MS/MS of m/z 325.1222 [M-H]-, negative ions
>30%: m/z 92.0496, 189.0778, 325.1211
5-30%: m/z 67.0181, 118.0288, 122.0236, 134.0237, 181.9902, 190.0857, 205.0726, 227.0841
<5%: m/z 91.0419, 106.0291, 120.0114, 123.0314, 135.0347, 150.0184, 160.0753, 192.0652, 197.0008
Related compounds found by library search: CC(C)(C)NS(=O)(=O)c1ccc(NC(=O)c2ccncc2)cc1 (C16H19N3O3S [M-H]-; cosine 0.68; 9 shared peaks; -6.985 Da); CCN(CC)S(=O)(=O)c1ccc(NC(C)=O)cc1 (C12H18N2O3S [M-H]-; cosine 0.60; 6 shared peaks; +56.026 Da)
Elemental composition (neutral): C15H22N2O4S
Major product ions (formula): 190.0857 C11H12NO2-, 189.0778 C11H11NO2-, 181.9902 C7H4NO3S-, 118.0288 C7H4NO-, 92.0496 C6H6N-, 67.0181 C4H3O-
Anyone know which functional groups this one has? amide, sulfonamide, benzene ring
In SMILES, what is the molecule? CC(C)(C)NS(=O)(=O)c1ccc(NC(=O)C2CCCO2)cc1
Name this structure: N-[4-(tert-butylsulfamoyl)phenyl]oxolane-2-carboxamide
MS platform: Orbitrap ID-X
Energy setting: merged NCE 20/45/60
